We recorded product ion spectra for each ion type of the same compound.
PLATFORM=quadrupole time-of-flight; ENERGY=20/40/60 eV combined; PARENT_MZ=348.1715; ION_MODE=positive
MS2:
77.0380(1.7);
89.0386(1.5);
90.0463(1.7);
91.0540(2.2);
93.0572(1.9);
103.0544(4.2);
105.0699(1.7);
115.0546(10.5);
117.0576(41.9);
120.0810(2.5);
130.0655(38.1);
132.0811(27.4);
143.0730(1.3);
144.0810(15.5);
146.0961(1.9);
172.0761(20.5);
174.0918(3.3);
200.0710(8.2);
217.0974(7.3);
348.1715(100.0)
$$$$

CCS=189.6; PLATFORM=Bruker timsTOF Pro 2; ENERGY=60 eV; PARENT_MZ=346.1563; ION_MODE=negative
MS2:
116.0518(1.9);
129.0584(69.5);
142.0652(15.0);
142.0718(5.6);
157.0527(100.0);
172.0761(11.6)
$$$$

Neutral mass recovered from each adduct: 347.1642 from 348.1715 as [M+H]+, 347.1636 from 346.1563 as [M-H]-.
formula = C21H21N3O2
fragments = from the [M+H]+ precursor, 172.0761 C11H10NO+; 144.0810 C10H10N+; 132.0811 C9H10N+; 130.0655 C9H8N+; 117.0576 C8H7N+
smiles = Cc1c(C(=O)NCC2CC2c2cccnc2)c2ccccc2n(C)c1=O
name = 1,3-dimethyl-2-oxo-N-{[(1R,2R)-2-(pyridin-3-yl)cyclopropyl]methyl}-1,2-dihydroquinoline-4-carboxamide
